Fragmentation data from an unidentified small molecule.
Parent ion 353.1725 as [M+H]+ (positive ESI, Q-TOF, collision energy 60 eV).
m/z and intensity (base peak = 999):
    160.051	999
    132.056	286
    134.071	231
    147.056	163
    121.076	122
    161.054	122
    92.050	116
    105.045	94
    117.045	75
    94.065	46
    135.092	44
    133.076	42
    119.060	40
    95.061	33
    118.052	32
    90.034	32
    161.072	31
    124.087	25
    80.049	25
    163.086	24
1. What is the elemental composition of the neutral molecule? C18H20N6O2
2. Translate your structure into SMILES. CN1C(=O)CCC(C(=O)Nc2nc3ccccc3[nH]2)C1c1ccnn1C
3. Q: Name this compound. (2R,3R)-N-(1H-1,3-benzodiazol-2-yl)-1-methyl-2-(1-methyl-1H-pyrazol-5-yl)-6-oxopiperidine-3-carboxamide
